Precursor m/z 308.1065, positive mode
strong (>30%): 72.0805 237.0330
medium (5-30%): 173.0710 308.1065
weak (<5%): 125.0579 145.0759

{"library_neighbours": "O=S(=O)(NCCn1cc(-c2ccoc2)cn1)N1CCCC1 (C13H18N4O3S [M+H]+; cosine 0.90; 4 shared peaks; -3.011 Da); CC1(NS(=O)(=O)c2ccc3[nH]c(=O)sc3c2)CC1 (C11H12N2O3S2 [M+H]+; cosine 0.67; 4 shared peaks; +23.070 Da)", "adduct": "[M+H]+", "formula": "C14H17N3O3S", "smiles": "O=S(=O)(NCc1ccc(-c2ccco2)nc1)N1CCCC1", "instrument": "Orbitrap ID-X", "collision_energy": "NCE 30"}
